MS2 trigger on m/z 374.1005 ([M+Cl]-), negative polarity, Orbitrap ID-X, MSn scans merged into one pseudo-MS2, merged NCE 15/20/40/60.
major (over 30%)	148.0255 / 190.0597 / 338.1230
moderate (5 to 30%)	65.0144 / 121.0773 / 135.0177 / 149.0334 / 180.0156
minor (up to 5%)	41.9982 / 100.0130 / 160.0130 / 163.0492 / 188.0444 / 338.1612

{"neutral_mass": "339.1307", "formula": "C15H16F3N5O", "precursor_ion": "C15H16ClF3N5O-", "smiles": "Cc1cc(NC(=O)N2CCn3nc(C(F)(F)F)cc3C2)cc(C)n1"}
